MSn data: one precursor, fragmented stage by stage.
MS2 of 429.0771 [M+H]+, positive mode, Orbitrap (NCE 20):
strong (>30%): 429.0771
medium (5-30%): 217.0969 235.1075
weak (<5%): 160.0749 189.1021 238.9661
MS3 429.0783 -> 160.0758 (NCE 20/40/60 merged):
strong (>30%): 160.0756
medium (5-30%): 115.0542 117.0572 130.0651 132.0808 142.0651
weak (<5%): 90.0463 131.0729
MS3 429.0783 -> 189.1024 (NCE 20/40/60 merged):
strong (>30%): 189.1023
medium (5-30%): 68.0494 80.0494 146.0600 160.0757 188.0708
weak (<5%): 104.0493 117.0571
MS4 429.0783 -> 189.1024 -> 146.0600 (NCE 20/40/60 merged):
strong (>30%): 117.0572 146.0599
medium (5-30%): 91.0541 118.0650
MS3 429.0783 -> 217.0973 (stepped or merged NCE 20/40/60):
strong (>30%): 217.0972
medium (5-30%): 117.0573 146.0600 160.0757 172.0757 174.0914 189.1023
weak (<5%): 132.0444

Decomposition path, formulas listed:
C22H19Cl2N2O3+ -(C12H9Cl2NO2)-> C10H10NO+
C22H19Cl2N2O3+ -(C11H6Cl2O2)-> C11H13N2O+ -(C2H5N)-> C9H8NO+
C22H19Cl2N2O3+ -(C10H6Cl2O)-> C12H13N2O2+
FORMULA	C22H18Cl2N2O3
SMILES	O=C(c1ccc(-c2c(Cl)cccc2Cl)o1)N1CC2CC(C1)c1cccc(=O)n1C2
